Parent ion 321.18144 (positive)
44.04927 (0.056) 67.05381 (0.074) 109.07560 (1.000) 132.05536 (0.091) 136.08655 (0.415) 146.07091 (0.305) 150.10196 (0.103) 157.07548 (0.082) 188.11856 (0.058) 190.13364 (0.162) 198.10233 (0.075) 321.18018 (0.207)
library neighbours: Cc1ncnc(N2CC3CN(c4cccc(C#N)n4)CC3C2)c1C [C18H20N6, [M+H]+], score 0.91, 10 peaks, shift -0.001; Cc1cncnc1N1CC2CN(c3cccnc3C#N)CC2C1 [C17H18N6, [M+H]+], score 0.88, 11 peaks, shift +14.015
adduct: [M+H]+
candidate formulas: C14H25FN2O5 (-1.8 ppm), C18H20N6 (-2.4 ppm), C20H23F3 (-3.2 ppm), C15H29O5P (-3.4 ppm); 13 CHNOPSFCl formulas within 5 ppm
formula: C18H20N6
precursor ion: C18H21N6+
smiles: Cc1ccc(N2CC(N(C)c3nc4ccccc4nc3C)C2)nn1
instrument: Orbitrap ID-X
collision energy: NCE 60
